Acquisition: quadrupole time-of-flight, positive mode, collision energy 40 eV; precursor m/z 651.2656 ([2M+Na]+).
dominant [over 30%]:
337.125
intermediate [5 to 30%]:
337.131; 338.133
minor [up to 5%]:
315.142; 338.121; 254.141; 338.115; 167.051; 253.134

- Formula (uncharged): C16H18N4O3
- Precursor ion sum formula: C32H36N8NaO6+
- Molecular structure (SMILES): Cc1ccc(C2CC2C(=O)Nc2ncn(CC(=O)O)n2)cc1C
